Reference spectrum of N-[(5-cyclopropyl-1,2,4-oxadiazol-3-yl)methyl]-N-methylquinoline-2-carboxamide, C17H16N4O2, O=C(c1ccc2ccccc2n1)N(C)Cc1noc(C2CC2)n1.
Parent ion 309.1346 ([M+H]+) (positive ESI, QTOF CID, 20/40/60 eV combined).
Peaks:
101.0390 (55), 128.0501 (999, C9H6N+), 156.0450 (75, C10H6NO+), 199.0873 (190, C12H11N2O+), 241.1087 (49, C13H13N4O+), 309.1353 (233, C17H17N4O2+)
Ion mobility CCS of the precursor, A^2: 170.5
